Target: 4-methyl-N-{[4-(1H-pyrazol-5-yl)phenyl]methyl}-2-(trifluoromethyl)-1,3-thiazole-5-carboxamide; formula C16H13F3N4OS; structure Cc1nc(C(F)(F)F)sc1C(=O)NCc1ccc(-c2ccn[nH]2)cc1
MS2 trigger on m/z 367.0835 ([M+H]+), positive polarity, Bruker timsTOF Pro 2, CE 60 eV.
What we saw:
- big peaks (> 30 %): 127.055; 128.062; 157.076 [C10H9N2+]
- mid-size peaks (5–30 %): 77.039; 103.055; 130.066; 148.003 [C5H4F2NS+]; 165.994 [C5H3F3NS+]; 193.988 [C6H3F3NOS+]
- small peaks (≤ 5 %): 70.996; 91.055; 117.058; 140.050 [C10H6N+]; 145.074; 155.061 [C10H7N2+]
